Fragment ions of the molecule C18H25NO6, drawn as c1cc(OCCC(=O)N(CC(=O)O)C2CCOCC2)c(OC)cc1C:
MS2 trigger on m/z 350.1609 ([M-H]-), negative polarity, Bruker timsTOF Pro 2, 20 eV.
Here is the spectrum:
120.081 -> I=0.04 [C8H10N-], 122.037 -> I=0.09 [C7H6O2-], 137.060 -> I=0.29 [C8H9O2-], 138.092 -> I=0.02 [C8H12NO-], 166.087 -> I=0.03 [C9H12NO2-], 168.103 -> I=0.23 [C9H14NO2-], 212.093 -> I=1.00 [C10H14NO4-]
Ion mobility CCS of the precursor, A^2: 212.7
